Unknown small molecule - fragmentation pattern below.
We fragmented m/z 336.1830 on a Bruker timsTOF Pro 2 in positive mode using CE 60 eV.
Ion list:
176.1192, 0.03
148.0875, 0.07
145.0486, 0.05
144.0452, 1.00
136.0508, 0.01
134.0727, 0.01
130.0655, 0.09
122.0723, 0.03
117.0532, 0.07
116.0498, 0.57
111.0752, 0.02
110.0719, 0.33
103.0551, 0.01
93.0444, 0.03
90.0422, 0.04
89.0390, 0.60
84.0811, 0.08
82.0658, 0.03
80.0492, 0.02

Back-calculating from [M+H]+, 336.1830 - 1.0073 yields a neutral mass of 335.1757 Da.
25 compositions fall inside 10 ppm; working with C19H21N5O (+3.3 ppm; RDBE 12).
Fragment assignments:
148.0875 C8H10N3+, loss of C11H12N2O
144.0452 C9H6NO+, loss of C10H16N4
116.0498 C8H6N+, loss of C11H16N4O
110.0719 C5H8N3+, loss of C14H14N2O
84.0811 C5H10N+, loss of C14H12N4O; tetrahydropyridinium (piperidine type)
Taken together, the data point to Cc1ccc(NC2CCN(C(=O)c3cc4ccccc4[nH]3)CC2)nn1 (C19H21N5O).
